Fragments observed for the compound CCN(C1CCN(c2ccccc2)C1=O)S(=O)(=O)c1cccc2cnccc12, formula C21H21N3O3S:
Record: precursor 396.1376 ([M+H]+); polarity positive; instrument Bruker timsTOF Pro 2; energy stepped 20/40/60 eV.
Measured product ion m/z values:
	{102.0466, 3} <C8H6+>
	{106.0654, 9} <C7H8N+>
	{118.0655, 3} <C8H8N+>
	{128.0499, 10} <C9H6N+>
	{129.0578, 72} <C9H7N+>
	{145.0527, 5} <C9H7NO+>
	{146.0607, 25} <C9H8NO+>
	{160.0764, 18} <C10H10NO+>
	{161.0839, 24} <C10H11NO+>
	{194.0276, 6} <C9H8NO2S+>
	{203.1187, 19} <C12H15N2O+>
	{396.1380, 100} <C21H22N3O3S+>
Collision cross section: 189.2
